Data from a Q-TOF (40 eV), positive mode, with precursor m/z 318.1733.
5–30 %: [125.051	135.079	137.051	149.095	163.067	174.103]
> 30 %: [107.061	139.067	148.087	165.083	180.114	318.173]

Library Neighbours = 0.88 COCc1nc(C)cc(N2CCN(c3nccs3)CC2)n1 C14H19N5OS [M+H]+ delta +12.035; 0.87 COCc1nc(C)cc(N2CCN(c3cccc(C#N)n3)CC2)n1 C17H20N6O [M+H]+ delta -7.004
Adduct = [M+H]+
Neutral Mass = 317.1652
Candidate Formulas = C16H20FN5O (+2.6 ppm), C11H20F5N5 (+6.7 ppm), C11H23N7O2S (+8.3 ppm); 22 CHNOPSFCl formulas within 10 ppm
Formula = C16H20FN5O
Fragments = 180.114 C9H14N3O+, 174.103 C10H12N3+, 165.083 C9H10FN2+, 163.067 C9H8FN2+, 148.087 C8H10N3+, 139.067 C7H8FN2+, 125.051 C6H6FN2+, 107.061 C6H7N2+
Smiles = COCc1nc(C)cc(N2CCN(c3ncccc3F)CC2)n1
Name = 4-[4-(3-fluoropyridin-2-yl)piperazin-1-yl]-2-(methoxymethyl)-6-methylpyrimidine
